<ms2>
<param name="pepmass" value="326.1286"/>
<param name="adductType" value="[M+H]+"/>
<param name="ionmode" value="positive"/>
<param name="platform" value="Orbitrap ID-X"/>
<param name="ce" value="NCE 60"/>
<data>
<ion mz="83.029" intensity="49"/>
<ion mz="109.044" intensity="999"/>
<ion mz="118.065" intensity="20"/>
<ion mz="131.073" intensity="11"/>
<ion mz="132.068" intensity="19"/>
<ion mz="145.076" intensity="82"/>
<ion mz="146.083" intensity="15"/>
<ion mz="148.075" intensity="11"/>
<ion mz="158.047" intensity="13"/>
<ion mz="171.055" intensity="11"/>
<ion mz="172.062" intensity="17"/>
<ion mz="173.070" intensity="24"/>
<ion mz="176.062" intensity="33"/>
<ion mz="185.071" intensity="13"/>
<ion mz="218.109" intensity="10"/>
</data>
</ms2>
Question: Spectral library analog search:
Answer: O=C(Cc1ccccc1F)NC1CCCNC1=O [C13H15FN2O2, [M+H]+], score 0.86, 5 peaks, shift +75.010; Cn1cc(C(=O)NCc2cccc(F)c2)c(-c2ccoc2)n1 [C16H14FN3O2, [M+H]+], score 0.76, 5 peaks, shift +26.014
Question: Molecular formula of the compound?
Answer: C18H16FN3O2
Question: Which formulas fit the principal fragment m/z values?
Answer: 145.076 C9H9N2+, 109.044 C7H6F+
Question: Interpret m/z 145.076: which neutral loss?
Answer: C9H8FNO2
Question: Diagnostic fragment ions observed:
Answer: 109.044 = fluorobenzyl
Question: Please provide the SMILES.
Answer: Cc1cc2cc(NC(=O)C(=O)NCc3ccc(F)cc3)ccc2[nH]1
